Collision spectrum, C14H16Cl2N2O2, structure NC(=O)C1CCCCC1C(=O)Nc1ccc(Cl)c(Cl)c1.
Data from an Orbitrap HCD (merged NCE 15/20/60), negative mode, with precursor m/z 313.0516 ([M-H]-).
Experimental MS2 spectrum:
41.9982 <2>[CNO-] 123.9956 <4>[C6H3ClN-] 152.0712 <66>[C8H10NO2-] 159.9722 <100>[C6H4Cl2N-] 313.0505 <7>[C14H15Cl2N2O2-]
